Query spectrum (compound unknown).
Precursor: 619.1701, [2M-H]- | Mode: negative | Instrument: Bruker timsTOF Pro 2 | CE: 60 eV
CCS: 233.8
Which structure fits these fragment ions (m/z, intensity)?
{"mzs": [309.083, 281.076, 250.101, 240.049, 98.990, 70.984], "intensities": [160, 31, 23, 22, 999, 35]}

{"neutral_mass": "310.0888", "precursor_ion": "C32H27N8O2S2-", "formula": "C16H14N4OS", "rdbe": "12", "groups": "amide, thioether, benzene ring", "smiles": "c1cccc(NC(=O)c2ccc(CSc3nnc[nH]3)cc2)c1"}
